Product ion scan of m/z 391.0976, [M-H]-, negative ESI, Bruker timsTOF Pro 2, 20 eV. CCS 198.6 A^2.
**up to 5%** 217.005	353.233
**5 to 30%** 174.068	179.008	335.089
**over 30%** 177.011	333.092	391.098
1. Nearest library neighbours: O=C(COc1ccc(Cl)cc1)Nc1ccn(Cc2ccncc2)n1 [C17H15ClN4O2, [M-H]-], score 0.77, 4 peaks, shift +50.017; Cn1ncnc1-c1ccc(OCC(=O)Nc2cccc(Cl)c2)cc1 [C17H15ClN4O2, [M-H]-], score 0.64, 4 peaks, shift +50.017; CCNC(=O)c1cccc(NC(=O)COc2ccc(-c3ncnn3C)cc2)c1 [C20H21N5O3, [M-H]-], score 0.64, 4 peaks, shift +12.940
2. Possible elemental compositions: C21H17ClN4O2 (+2.2 ppm), C11H24Cl2FN6O2P (-2.7 ppm), C15H28Cl2FO4P (-9.6 ppm); 177 CHNOPSFCl formulas within 10 ppm
3. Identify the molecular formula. C21H17ClN4O2
4. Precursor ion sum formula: C21H16ClN4O2-
5. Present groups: amide; benzene ring; aryl chloride
6. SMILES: Cn1cnnc1-c1cccc(NC(=O)COc2ccc(Cl)c3ccccc23)c1
